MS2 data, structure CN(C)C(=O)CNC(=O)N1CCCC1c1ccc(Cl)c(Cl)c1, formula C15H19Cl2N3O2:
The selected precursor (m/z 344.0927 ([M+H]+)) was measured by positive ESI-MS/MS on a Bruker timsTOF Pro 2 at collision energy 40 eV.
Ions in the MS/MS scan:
199.008 Th / 100 [C10H9Cl2+]; 164.039 Th / 52 [C10H9Cl+]
242.014 Th / 29 [C11H10Cl2NO+]; 129.068 Th / 28 [C10H9+]
163.032 Th / 22 [C10H8Cl+]; 128.062 Th / 6 [C10H8+]
158.977 Th / 6 [C7H5Cl2+]
CCS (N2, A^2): 178.1
